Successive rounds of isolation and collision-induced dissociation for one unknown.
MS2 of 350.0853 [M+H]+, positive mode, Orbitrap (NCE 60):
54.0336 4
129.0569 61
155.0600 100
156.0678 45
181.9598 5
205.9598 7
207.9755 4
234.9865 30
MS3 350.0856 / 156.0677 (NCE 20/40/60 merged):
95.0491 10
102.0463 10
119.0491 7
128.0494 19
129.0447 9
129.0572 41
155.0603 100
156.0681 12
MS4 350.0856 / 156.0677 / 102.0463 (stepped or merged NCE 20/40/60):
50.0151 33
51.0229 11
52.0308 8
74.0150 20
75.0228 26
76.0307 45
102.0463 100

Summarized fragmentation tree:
C16H21BrN3O+, minus C6H13BrNO gives C10H8N2+, minus C2H2N2 gives C8H6+
1. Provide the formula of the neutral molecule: C16H20BrN3O
2. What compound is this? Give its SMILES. CCC1CN(Cc2cnn(-c3ccc(Br)cc3)c2)CC1O
